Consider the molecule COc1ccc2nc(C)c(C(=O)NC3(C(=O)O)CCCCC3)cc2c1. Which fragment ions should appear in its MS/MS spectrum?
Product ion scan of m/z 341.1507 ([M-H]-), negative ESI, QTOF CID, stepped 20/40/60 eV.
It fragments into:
+++, over 30%:
157.0535 [C10H7NO-] / 172.0771 [C11H10NO-] / 267.1148 [C16H15N2O2-] / 297.1615 [C18H21N2O2-] / 341.1512 [C19H21N2O4-]
++, 5 to 30%:
281.1297 [C17H17N2O2-] / 282.1377 [C17H18N2O2-]
